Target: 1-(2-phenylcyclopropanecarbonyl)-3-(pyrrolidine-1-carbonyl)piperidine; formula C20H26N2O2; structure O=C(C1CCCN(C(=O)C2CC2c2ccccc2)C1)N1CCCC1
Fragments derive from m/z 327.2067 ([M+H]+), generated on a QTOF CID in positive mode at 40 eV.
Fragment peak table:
# DOMINANT
183.150; 145.066; 127.055; 117.071; 112.077; 84.081
# INTERMEDIATE
154.124; 115.055; 98.061; 91.055; 72.081
# MINOR
228.138; 214.123; 210.129; 181.134; 155.062
Collision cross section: 181.7
